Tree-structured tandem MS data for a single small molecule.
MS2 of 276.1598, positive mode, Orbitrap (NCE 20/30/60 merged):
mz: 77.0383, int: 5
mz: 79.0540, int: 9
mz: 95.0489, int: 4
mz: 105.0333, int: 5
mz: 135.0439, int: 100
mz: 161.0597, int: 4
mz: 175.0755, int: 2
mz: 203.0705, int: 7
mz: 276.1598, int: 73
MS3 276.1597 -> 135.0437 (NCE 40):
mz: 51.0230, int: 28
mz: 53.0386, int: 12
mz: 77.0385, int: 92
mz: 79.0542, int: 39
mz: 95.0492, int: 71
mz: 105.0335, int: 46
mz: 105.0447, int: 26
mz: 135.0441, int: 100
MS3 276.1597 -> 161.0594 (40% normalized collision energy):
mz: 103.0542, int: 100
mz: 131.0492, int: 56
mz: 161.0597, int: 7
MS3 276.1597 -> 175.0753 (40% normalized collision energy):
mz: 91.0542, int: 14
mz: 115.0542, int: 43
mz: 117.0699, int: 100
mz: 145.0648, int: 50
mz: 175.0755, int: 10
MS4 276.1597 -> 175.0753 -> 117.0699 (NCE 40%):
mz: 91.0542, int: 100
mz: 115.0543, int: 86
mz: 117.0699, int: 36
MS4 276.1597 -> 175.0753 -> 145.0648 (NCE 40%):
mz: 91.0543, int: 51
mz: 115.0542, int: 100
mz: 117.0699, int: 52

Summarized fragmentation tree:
C16H22NO3+ -(C8H15NO)-> C8H7O2+
C16H22NO3+ -(C6H13NO)-> C10H9O2+
C16H22NO3+ -(C5H11NO)-> C11H11O2+ -(C2H2O2)-> C9H9+
C16H22NO3+ -(C5H11NO)-> C11H11O2+ -(CH2O)-> C10H9O+
Q: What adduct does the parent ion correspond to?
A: [M+H]+
Q: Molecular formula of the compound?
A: C16H21NO3
Q: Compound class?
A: Benzodioxoles
Q: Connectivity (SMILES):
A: CC(C)CNC(=O)CCC=Cc1ccc2c(c1)OCO2
